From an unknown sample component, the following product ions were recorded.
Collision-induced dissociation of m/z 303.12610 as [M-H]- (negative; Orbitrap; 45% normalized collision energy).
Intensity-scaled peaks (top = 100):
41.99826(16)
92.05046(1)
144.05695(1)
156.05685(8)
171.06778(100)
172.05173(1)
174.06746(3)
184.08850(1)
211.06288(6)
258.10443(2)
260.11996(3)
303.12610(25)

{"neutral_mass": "304.1324", "precursor_ion": "C18H15N4O-", "fragments": "211.06288 C11H7N4O-, 171.06778 C9H7N4-, 156.05685 C9H6N3-, 41.99826 CNO-", "neutral_losses": "C7H8 (toluene) to 211.06288", "diagnostic_ions": "41.99826 = cyanate", "formula": "C18H16N4O", "rdbe": "13", "groups": "amide; benzene ring; pyridine; pyrimidine", "smiles": "O=C(CCc1ccccc1)Nc1cnc(-c2cccnc2)nc1", "name": "3-PHENYL-N-[2-(PYRIDIN-3-YL)PYRIMIDIN-5-YL]PROPANAMIDE"}
